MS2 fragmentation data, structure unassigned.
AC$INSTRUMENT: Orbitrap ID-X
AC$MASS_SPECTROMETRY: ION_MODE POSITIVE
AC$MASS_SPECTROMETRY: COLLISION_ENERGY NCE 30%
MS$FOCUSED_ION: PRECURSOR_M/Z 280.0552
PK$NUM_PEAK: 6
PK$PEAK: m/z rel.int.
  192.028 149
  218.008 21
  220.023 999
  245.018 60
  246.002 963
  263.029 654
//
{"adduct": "[M+H]+", "neutral_mass": "279.0478", "precursor_ion": "C12H11FN3O2S+", "fragments": "263.029 C12H8FN2O2S+, 246.002 C12H5FNO2S+, 245.018 C12H6FN2OS+, 220.023 C11H7FNOS+, 192.028 C10H7FNS+", "neutral_losses": "H3N (ammonia) to 263.029", "formula": "C12H10FN3O2S", "rdbe": "9", "class": "Thiophene carboxylic acids and derivatives", "groups": "amide; urea; benzene ring; thiophene; aryl fluoride", "smiles": "NC(=O)Nc1sc(-c2ccc(F)cc2)cc1C(N)=O", "name": "TPCA-1"}
